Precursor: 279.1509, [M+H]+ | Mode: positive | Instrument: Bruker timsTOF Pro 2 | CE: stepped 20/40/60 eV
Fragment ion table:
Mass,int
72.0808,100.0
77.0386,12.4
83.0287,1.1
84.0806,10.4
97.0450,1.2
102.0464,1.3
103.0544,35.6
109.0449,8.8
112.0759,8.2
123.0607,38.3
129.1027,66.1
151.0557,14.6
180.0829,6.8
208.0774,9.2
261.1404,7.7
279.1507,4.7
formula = C15H19FN2O2
smiles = O=C(CCc1cccc(F)c1)NCC(=O)N1CCCC1
